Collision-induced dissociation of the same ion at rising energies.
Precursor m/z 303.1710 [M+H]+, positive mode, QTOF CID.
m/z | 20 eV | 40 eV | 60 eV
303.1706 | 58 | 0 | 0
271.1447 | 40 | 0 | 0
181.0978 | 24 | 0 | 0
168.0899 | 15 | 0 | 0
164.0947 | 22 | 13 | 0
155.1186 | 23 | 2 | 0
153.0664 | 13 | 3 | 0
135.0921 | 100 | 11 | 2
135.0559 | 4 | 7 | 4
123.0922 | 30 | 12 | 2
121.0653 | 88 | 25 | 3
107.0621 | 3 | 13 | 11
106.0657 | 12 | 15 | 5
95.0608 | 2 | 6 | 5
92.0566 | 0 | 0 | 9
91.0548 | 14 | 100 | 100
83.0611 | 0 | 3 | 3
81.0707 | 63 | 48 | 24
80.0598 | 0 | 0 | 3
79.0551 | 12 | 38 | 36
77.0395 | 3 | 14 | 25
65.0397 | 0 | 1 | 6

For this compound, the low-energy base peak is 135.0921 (C8H11N2+) and the high-energy base peak is 91.0548 (C7H7+).
{"fragments": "271.1447 C16H19N2O2+, 181.0978 C9H13N2O2+, 168.0899 C8H12N2O2+, 164.0947 C9H12N2O+, 155.1186 C8H15N2O+, 153.0664 C7H9N2O2+, 135.0921 C8H11N2+, 123.0922 C7H11N2+", "formula": "C17H22N2O3", "smiles": "COCC1(c2noc(COc3ccccc3C)n2)CCCC1"}
